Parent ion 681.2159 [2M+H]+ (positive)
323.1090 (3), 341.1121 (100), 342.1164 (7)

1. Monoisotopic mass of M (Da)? 340.1035
2. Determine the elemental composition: C16H15F3N2O3
3. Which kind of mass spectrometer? Bruker timsTOF Pro 2
4. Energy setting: 20 eV
5. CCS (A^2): 235.8
